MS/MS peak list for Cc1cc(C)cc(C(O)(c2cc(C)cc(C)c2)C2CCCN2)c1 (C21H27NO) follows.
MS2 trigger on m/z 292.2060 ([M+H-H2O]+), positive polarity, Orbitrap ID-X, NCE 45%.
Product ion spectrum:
mz = [119.0854, 143.0856, 144.0811, 145.0884, 157.1011, 158.0964, 171.1043, 186.1278, 208.1251, 223.1480, 235.1482, 249.1517, 262.1582, 264.1747, 292.2064]
intensity = [10, 13, 4, 7, 9, 100, 68, 86, 4, 9, 10, 4, 5, 17, 84]
ann = ["C9H11+", "C11H11+", "C10H10N+", "C10H11N+", "C12H13+", "C11H12N+", "C12H13N+", "C13H16N+", "C16H16+", "C17H19+", "C18H19+", "C18H19N+", "C19H20N+", "C19H22N+", "C21H26N+"]
